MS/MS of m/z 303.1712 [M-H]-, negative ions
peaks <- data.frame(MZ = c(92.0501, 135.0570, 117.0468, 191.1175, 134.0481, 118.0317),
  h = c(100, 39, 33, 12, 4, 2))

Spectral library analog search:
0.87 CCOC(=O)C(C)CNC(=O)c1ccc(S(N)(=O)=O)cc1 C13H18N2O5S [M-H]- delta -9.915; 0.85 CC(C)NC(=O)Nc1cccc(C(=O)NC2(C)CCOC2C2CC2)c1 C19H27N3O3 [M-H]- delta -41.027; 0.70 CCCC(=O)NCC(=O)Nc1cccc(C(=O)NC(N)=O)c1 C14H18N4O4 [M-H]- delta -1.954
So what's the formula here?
C17H24N2O3
Can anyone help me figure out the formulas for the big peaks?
135.0570 C7H7N2O-, 134.0481 C7H6N2O-, 117.0468 C7H5N2-, 92.0501 C6H6N-
Report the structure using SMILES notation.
CC(C)(C)NC(=O)c1ccc(NC(=O)C2CCOCC2)cc1
Instrument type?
Bruker timsTOF Pro 2
CE:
60 eV
Collision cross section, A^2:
198.9
